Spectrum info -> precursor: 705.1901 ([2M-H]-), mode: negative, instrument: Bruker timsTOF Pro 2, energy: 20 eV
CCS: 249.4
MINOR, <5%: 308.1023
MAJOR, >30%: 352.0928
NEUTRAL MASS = 353.0987
FORMULA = C16H14F3N3O3
PRECURSOR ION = C32H27F6N6O6-
